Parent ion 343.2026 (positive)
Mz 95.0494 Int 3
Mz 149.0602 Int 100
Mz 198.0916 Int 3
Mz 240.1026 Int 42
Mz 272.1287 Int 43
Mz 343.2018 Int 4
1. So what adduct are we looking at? [M+H]+
2. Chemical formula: C20H26N2O3
3. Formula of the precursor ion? C20H27N2O3+
4. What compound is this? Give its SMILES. COCc1ccccc1C(=O)NCC(c1ccc(C)o1)N1CCCC1
5. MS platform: Bruker timsTOF Pro 2
6. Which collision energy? 20 eV
7. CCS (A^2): 183.6
